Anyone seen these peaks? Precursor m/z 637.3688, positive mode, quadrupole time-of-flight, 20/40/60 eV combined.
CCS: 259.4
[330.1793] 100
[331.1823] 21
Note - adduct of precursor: [2M+Na]+
Neutral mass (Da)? 307.1896
Determine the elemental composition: C16H25N3O3
Molecular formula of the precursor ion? C32H50N6NaO6+
